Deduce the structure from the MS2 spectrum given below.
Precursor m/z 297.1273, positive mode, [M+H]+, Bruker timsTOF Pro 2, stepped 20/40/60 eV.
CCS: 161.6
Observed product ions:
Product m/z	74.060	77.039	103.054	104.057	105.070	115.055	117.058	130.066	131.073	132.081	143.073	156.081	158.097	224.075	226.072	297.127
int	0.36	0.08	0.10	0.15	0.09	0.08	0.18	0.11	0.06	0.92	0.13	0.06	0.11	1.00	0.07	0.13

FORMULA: C14H20N2O3S
SMILES: CC(=O)N(C)C(C)c1cccc(N2CCCS2(=O)=O)c1
